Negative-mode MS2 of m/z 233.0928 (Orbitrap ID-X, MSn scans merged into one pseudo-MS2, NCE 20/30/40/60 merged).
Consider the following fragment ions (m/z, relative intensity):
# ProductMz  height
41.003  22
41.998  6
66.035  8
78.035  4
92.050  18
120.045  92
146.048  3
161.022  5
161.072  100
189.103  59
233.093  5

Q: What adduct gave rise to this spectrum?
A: [M-H]-
Q: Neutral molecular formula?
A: C12H14N2O3
Q: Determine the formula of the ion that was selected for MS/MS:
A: C12H13N2O3-
Q: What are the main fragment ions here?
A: 189.103 C11H13N2O-, 161.072 C9H9N2O-, 92.050 C6H6N-, 66.035 C4H4N-, 41.998 CNO-
Q: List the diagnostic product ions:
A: 41.998 = cyanate
Q: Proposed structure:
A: c1ccc(C(=O)O)nc1C(=O)NC1(C)CCC1
